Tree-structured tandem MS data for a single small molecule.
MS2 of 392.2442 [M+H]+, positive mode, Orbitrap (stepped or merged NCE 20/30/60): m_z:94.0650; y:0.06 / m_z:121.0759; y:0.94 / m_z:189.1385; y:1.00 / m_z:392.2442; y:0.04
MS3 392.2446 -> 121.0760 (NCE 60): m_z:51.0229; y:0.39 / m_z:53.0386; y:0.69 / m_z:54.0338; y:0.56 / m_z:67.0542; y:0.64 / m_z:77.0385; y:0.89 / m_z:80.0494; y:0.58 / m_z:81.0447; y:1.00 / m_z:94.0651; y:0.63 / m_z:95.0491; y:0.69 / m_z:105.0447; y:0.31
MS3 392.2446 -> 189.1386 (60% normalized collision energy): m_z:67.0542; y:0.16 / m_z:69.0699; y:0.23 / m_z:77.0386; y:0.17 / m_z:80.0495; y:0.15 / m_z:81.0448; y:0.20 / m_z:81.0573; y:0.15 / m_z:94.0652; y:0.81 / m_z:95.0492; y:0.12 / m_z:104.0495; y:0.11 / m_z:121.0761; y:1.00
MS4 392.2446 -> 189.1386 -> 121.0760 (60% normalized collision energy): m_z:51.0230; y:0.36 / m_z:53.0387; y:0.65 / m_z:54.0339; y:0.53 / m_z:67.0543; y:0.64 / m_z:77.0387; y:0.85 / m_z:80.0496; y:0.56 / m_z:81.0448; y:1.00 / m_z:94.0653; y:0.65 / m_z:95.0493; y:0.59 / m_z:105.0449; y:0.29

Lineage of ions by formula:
C23H30N5O+ -(C16H21N3O)-> C7H9N2+
C23H30N5O+ -(C11H13N3O)-> C12H17N2+ -(C5H8)-> C7H9N2+
formula	C23H29N5O
smiles	CC(C)(C#N)c1ccc(NC(=O)NC2CCCc3cn(C4CCCC4)nc32)cc1
